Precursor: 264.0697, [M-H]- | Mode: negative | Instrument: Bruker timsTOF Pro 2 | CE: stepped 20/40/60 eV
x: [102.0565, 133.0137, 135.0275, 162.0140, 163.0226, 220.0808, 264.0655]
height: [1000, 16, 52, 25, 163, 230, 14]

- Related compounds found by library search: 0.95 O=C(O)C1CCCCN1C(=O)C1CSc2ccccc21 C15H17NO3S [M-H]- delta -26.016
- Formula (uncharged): C13H15NO3S
- Fragmentation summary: 220.0808 C12H14NOS-; 163.0226 C9H7OS-; 102.0565 C4H8NO2-
- In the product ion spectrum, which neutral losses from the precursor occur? CO2 (carbon dioxide) to 220.0808
- Enter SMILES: CCN(CC(=O)O)C(=O)C1CSc2ccccc21
